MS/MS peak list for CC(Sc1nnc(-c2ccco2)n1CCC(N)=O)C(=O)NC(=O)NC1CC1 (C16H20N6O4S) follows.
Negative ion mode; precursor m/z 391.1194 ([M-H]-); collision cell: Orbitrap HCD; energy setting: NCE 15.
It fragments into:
320.0830 / 13, 237.0452 / 100, 220.0187 / 9
